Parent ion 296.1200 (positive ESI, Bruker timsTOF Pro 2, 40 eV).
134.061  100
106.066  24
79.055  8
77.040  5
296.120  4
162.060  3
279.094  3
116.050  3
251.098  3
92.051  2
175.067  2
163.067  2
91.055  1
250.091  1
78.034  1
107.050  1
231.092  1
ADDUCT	[M+H]+
CANDIDATE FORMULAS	C17H14FN3O (+2.1 ppm), C7H12F3N9O (+3.5 ppm), C14H18FN3OS (-9.3 ppm); 30 CHNOPSFCl formulas within 10 ppm
FORMULA	C17H14FN3O
FRAGMENTS	162.060 C9H7FN2+; 134.061 C8H8NO+; 106.066 C7H8N+
NAME	3-{[(8-fluoroquinolin-4-yl)amino]methyl}benzamide
SMILES	NC(=O)c1cccc(CNc2ccnc3c(F)cccc23)c1
